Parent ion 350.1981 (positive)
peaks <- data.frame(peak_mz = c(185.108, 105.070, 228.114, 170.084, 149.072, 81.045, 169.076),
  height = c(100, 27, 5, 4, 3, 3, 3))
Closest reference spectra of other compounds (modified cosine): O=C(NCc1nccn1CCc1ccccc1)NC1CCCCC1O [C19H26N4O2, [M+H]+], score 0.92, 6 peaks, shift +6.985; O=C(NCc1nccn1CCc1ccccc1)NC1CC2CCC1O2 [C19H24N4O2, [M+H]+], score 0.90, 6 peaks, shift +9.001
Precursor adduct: [M+H]+
So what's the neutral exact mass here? 349.1903
Composition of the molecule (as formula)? C20H23N5O
Which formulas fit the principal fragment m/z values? 228.114 C13H14N3O+, 185.108 C12H13N2+, 170.084 C11H10N2+, 149.072 C8H9N2O+, 105.070 C8H9+
Functional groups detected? urea; benzene ring; pyridine; imidazole
Tentative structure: CC(NC(=O)NCc1nccn1CCc1ccccc1)c1ccncc1
Compound: 3-{[1-(2-phenylethyl)-1H-imidazol-2-yl]methyl}-1-[1-(pyridin-4-yl)ethyl]urea
MS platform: Bruker timsTOF Pro 2
Energy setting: 40 eV
Collision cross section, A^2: 180.2
